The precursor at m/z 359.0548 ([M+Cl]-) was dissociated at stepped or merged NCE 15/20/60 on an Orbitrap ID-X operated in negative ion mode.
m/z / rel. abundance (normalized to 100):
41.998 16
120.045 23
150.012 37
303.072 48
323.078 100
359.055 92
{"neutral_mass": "324.0856", "precursor_ion": "C14H14ClF2N4OS-", "fragments": "323.078 C14H13F2N4OS-; 303.072 C14H12FN4OS-; 120.045 C7H6NO-; 41.998 CNO-", "formula": "C14H14F2N4OS", "rdbe": "9", "smiles": "c12sccc1ncnc2N1CC(NC(=O)C2CC(F)(F)C2)C1"}
